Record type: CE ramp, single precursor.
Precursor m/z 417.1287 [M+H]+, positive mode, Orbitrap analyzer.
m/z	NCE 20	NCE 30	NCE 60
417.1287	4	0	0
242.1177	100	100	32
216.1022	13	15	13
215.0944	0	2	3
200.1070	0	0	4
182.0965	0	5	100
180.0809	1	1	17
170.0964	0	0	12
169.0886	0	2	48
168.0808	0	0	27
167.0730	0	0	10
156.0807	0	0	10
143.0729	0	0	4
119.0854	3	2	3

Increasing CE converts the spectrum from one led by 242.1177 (C15H16NO2+) to one led by 182.0965 (C13H12N+).
Fragments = 242.1177 C15H16NO2+; 216.1022 C13H14NO2+; 182.0965 C13H12N+; 180.0809 C13H10N+; 170.0964 C12H12N+; 168.0808 C12H10N+
Formula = C21H21FN2O4S
Class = Organoheterocyclic compounds > Indoles and derivatives > Carbazoles
Smiles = O=C(O)CCn1c2c(c3ccccc31)CC(NS(=O)(=O)c1ccc(F)cc1)CC2
Name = Ramatroban
